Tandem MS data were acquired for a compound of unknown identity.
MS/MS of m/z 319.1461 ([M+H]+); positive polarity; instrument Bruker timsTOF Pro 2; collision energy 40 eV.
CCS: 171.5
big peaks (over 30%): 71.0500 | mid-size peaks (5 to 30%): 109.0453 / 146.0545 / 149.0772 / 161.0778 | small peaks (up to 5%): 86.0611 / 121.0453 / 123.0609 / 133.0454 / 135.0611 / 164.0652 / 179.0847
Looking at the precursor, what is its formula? C17H20FN2O3+
Peak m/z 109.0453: C7H6F+
Neutral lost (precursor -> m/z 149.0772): C7H10N2O3
Which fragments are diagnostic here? 109.0453 = fluorobenzyl
Best-fit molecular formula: C17H19FN2O3
What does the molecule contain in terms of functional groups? benzene ring; aryl fluoride
Translate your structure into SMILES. Fc1cccc(C2(c3nc(C4CCCO4)no3)CCOCC2)c1
